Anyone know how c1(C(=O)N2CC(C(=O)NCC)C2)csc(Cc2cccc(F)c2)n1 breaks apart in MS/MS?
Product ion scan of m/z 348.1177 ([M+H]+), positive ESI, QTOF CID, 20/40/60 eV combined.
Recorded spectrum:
100.0764 (6, C5H10NO+), 109.0456 (11, C7H6F+), 130.0870 (6), 152.0097 (43), 191.0200 (3, C10H6FNS+), 192.0283 (4, C10H7FNS+), 220.0236 (100, C11H7FNOS+), 238.0338 (6), 249.0497 (24, C12H10FN2OS+), 291.0603 (8, C14H12FN2O2S+), 303.0605 (5, C15H12FN2O2S+), 348.1186 (78, C17H19FN3O2S+)
